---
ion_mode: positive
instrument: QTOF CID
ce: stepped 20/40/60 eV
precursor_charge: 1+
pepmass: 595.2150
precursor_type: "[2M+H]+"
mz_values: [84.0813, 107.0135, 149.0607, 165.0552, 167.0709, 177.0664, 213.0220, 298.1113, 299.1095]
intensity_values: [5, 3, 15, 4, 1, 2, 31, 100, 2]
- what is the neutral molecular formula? C14H19NO4S
- Formula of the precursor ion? C28H39N2O8S2+
- Telltale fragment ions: 84.0813 = tetrahydropyridinium (piperidine type)
- Best-matching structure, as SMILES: O=S(=O)(c1ccc2c(c1)OCCCO2)N1CCCCC1
